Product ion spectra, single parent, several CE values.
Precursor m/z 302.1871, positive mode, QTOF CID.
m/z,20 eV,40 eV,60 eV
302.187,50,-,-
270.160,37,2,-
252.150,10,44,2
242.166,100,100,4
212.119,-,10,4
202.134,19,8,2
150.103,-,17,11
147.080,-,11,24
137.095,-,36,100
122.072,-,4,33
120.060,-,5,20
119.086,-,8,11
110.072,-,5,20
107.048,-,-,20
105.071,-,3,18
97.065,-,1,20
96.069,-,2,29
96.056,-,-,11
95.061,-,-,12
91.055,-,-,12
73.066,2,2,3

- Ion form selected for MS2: [M+H]+
- Exercise: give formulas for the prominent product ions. 270.160 C16H20N3O+, 252.150 C16H18N3+, 242.166 C15H20N3+, 212.119 C13H14N3+, 202.134 C12H16N3+, 150.103 C8H12N3+, 122.072 C6H8N3+, 119.086 C9H11+
- So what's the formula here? C17H23N3O2
- Inferred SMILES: COC(C)(C)C(=O)Nc1cc(CCc2ccccc2C)n[nH]1
